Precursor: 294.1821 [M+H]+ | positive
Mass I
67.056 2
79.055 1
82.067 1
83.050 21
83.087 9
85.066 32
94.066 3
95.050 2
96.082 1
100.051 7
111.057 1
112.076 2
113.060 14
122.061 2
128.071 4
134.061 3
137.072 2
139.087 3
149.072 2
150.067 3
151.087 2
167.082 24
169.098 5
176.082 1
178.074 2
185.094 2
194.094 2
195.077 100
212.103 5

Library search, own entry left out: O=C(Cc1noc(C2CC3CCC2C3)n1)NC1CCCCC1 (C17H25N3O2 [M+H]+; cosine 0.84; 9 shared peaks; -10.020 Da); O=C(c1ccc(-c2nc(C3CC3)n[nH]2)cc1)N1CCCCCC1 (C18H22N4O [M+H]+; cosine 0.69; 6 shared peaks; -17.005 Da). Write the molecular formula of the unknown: C15H23N3O3. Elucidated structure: O=C(Cc1noc(C2CCOCC2)n1)NC1CCCCC1. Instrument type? Bruker timsTOF Pro 2. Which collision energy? 40 eV. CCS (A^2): 178.7.
